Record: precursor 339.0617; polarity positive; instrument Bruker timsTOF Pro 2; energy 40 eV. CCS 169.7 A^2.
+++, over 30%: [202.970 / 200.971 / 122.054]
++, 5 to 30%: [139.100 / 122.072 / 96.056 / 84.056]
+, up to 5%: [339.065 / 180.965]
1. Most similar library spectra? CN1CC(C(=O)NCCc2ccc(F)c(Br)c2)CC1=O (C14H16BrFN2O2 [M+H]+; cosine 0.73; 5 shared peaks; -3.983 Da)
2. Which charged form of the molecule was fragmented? [M+H]+
3. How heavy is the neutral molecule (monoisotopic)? 338.0542
4. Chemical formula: C14H16BrFN4
5. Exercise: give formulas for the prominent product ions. 200.971 C8H7BrF+, 139.100 C6H11N4+, 122.072 C6H8N3+, 122.054 C8H7F+, 96.056 C4H6N3+, 84.056 C3H6N3+
6. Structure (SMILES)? CC(NC1CCc2ncnn2C1)c1ccc(Br)cc1F
7. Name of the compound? N-[1-(4-bromo-2-fluorophenyl)ethyl]-5H,6H,7H,8H-[1,2,4]triazolo[1,5-a]pyridin-6-amine
